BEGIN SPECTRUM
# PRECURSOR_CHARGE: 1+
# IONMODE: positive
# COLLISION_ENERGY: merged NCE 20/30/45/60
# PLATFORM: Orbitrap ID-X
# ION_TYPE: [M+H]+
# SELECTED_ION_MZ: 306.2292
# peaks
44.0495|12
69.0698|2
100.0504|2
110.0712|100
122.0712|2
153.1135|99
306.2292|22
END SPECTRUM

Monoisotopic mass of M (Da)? 305.2216
Major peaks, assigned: 153.1135 C7H13N4+; 110.0712 C5H8N3+; 44.0495 C2H6N+
Which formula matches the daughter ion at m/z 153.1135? C7H13N4+
Predicted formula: C16H27N5O
Any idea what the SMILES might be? CN(Cc1nnc2n1CCC2)C(=O)NC1CCCCCCC1
